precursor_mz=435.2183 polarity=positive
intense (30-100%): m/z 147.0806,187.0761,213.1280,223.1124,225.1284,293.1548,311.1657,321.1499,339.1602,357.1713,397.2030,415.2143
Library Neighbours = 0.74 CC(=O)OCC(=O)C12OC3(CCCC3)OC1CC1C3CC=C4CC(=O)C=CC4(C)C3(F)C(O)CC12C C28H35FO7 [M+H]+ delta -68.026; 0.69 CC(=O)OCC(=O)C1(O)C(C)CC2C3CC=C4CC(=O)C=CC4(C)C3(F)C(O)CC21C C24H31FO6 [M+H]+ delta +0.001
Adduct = [M+H]+
Formula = C24H31FO6
Instrument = Orbitrap ID-X
Collision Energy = NCE 15
